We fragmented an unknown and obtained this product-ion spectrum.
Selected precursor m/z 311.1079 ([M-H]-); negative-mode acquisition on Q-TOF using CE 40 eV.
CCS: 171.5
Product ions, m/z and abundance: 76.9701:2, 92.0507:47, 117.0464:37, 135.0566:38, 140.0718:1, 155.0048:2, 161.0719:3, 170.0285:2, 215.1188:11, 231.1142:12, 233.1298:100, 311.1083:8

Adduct [M-H]- -> M = 311.1079 + 1.0073 = 312.1152 Da
Within 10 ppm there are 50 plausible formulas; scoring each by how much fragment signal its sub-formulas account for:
C13H18FN4O2P +0.1 ppm, 99%
C14H20N2O4S +2.6 ppm, 100%
C12H17FN6OS -5.4 ppm, 99%
Fragment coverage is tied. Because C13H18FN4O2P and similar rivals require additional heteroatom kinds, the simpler C14H20N2O4S is chosen (+2.6 ppm; RDBE 6).
Going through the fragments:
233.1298 C13H17N2O2-, loss of CH2O2S
231.1142 C13H15N2O2-, loss of CH4O2S
135.0566 C7H7N2O-, loss of C7H12O3S
117.0464 C7H5N2-, loss of C7H14O4S
92.0507 C6H6N-, loss of C8H13NO4S
Parts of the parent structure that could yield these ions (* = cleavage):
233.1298 *Nc1ccccc1C(=O)NC1CCC(O)CC1
231.1142 *Nc1ccccc1C(=O)NC1CCC(O)CC1
135.0566 *NC(=O)c1ccccc1N*
92.0507 *Nc1ccccc1*
Spectrum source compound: C1(O)CCC(NC(=O)c2ccccc2NS(C)(=O)=O)CC1, C14H20N2O4S.
